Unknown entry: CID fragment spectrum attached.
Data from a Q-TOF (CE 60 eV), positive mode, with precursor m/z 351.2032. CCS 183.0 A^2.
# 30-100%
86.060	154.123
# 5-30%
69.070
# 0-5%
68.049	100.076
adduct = [M+H]+
neutral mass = 350.1954
precursor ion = C17H27N4O4+
formula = C17H26N4O4
groups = amide, tertiary amine, morpholine
name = 4-(cyclobutylmethyl)-3-{3-[(3-methyl-1,2,4-oxadiazol-5-yl)methoxy]azetidine-1-carbonyl}morpholine
smiles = Cc1noc(COC2CN(C(=O)C3COCCN3CC3CCC3)C2)n1
